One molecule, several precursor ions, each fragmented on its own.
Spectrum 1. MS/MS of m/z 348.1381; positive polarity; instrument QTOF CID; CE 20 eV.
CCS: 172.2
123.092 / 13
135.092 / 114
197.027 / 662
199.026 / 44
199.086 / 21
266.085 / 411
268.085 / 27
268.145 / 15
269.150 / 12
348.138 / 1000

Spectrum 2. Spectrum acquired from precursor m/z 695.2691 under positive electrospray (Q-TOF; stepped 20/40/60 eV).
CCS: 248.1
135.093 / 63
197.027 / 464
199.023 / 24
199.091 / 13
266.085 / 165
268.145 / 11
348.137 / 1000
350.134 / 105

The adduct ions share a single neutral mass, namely 347.1308 from 348.1381 as [M+H]+, 347.1309 from 695.2691 as [2M+H]+.
formula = C17H21N3O3S
fragments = from the [2M+H]+ precursor, 348.137 C17H22N3O3S+; 266.085 C13H16NO3S+; 197.027 C9H9O3S+; 135.093 C8H11N2+
smiles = Cn1cc(C2CCCN2C(=O)c2cccc(CS(C)(=O)=O)c2)cn1
name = 4-{1-[3-(methanesulfonylmethyl)benzoyl]pyrrolidin-2-yl}-1-methyl-1H-pyrazole
